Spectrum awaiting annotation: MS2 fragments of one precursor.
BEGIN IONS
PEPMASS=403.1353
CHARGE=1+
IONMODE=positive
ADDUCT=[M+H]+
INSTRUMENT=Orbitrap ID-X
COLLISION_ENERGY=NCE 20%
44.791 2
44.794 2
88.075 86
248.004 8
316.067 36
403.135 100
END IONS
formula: C17H26N2O5S2
smiles: CC1(N2CCOCC2)CCN(S(=O)(=O)c2cccc(S(C)(=O)=O)c2)CC1
